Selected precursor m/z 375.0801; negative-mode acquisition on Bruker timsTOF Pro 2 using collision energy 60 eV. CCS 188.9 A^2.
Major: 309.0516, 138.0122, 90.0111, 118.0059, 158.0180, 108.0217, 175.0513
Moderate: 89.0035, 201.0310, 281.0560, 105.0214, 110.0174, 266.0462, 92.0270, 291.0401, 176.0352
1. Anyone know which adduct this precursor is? [M-H]-
2. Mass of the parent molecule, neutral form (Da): 376.0871
3. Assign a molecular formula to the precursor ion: C18H13F2N2O5-
4. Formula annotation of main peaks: 309.0516 C16H9N2O5-, 201.0310 C10H5N2O3-, 175.0513 C9H7N2O2-, 158.0180 C7H4F2O2-, 138.0122 C7H3FO2-
5. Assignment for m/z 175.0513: C9H7N2O2-
6. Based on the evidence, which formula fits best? C18H14F2N2O5
7. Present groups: amide, imide, methoxy, benzene ring
8. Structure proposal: COc1cc(C(=O)Nc2ccc3c(c2)C(=O)N(C)C3=O)ccc1OC(F)F
